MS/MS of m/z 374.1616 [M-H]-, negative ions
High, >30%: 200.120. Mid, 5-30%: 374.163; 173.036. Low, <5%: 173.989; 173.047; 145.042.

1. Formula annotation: C21H21N5O2
2. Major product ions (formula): 200.120 C12H14N3-; 173.036 C9H5N2O2-; 145.042 C8H5N2O-
3. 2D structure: Cc1nc(C(=O)Nc2cccc3c2C(=O)NC3)nn1-c1ccccc1C(C)C
4. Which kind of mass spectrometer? Bruker timsTOF Pro 2
5. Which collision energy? 40 eV
6. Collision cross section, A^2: 196.1
